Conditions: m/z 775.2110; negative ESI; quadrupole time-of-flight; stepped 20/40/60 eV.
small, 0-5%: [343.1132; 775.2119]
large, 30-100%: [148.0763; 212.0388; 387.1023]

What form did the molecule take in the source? [2M-H]-
Neutral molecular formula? C19H20N2O5S
Which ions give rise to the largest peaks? 387.1023 C19H19N2O5S-, 212.0388 C9H10NO3S-, 148.0763 C9H10NO-
Structure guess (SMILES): CNC(=O)c1ccc(CS(=O)(=O)N2CCc3ccccc3C2C(=O)O)cc1
